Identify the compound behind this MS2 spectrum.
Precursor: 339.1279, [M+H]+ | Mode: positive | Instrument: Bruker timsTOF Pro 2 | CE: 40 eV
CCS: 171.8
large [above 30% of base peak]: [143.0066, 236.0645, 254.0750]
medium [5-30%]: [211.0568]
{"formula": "C17H20ClFN2O2", "smiles": "O=C(NC1CC1)C1CC2OCCC2N1Cc1cc(F)ccc1Cl"}
